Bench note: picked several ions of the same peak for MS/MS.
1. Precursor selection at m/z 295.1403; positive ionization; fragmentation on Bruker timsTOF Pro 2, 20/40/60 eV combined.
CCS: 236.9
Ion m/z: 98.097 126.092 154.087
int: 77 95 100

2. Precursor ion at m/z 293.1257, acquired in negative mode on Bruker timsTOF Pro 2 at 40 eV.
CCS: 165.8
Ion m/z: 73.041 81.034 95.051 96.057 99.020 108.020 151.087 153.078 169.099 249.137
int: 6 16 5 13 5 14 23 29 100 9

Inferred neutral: 294.1330 from 295.1403 as [M+H]+, 294.1330 from 293.1257 as [M-H]-
Question: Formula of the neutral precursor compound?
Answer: C13H18N4O4
Question: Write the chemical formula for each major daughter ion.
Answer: from the [M-H]- precursor, 169.099 C8H13N2O2-; 153.078 C6H9N4O-; 151.087 C8H11N2O-; 108.020 C4H2N3O-; 81.034 C5H5O-
Question: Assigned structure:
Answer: O=C(O)Cn1ccc(NC(=O)CN2CCCCCC2=O)n1
